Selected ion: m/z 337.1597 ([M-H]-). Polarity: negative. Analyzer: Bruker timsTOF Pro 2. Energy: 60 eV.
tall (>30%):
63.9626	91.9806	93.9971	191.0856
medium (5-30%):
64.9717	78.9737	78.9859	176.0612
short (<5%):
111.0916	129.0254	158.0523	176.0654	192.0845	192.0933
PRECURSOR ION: C17H25N2O3S-
FORMULA: C17H26N2O3S
RDBE: 6
SMILES: CCc1ccc(CC(=O)N2CCCC(CNS(C)(=O)=O)C2)cc1
NAME: N-({1-[2-(4-ethylphenyl)acetyl]piperidin-3-yl}methyl)methanesulfonamide
